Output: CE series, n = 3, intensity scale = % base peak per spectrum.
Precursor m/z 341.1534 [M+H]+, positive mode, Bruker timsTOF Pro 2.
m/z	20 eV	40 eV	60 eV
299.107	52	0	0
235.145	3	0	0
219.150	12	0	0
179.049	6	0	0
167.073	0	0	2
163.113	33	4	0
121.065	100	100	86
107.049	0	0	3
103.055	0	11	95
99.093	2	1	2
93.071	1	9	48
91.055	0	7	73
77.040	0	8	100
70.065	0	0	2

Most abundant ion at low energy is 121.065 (C8H9O+); at high energy it is 77.040 (C6H5+).
What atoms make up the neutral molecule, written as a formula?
C16H24N2O4S
Known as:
2-methyl-1,1-dioxo-N-{2-[4-(propan-2-yloxy)phenyl]ethyl}-1lambda6,2-thiazolidine-5-carboxamide
Structure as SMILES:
CC(C)Oc1ccc(CCNC(=O)C2CCN(C)S2(=O)=O)cc1
